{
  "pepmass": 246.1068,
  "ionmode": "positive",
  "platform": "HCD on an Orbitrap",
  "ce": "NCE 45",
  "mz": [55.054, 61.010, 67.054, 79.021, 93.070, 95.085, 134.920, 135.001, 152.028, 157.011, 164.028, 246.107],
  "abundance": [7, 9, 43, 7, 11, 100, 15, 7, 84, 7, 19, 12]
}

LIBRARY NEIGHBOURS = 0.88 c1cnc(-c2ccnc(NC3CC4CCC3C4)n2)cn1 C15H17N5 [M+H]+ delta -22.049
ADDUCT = [M+H-H2O]+
NEUTRAL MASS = 263.1092
FORMULA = C13H17N3OS
FRAGMENTS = 164.028 C7H6N3S+; 152.028 C6H6N3S+; 95.085 C7H11+; 93.070 C7H9+; 67.054 C5H7+
SMILES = OC1(CNc2ncnc3sccc23)CCCCC1
